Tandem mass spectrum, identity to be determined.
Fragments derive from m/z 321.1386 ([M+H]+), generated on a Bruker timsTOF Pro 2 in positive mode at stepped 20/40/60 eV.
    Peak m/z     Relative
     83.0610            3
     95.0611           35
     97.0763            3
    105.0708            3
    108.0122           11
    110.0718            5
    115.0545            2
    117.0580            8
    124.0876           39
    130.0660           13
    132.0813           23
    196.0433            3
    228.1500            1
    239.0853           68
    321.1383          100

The [M+H]+ assignment implies a neutral mass of 321.1386 - 1.0073 = 320.1313 Da.
There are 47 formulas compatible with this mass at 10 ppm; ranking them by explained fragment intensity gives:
C15H20N4O2S +2.0 ppm, 100%
C16H21N2O3P +7.3 ppm, 100%
C13H14F2N8 +1.2 ppm, 99%
Fragments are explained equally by C15H20N4O2S and C16H21N2O3P; identified formula C15H20N4O2S (+2.0 ppm, RDBE 8).
MS2 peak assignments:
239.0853 C11H15N2O2S+, loss of C4H6N2
196.0433 C9H10NO2S+, loss of C6H11N3
132.0813 C9H10N+, loss of C6H11N3O2S
130.0660 C9H8N+, loss of C6H13N3O2S
124.0876 C6H10N3+, loss of C9H11NO2S
117.0580 C8H7N+, loss of C7H14N3O2S
110.0718 C5H8N3+, loss of C10H13NO2S
108.0122 C2H6NO2S+, loss of C13H15N3
95.0611 C5H7N2+, loss of C10H14N2O2S
Pieces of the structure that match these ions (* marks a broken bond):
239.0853 *CN(C)S(=O)(=O)N1CCc2ccccc2C1
196.0433 *S(=O)(=O)N1CCc2ccccc2C1
132.0813 *N1CCc2ccccc2C1
130.0660 *N1CCc2ccccc2C1
Formula C15H20N4O2S - structure CN(Cc1cnn(C)c1)S(=O)(=O)N1CCc2ccccc2C1.
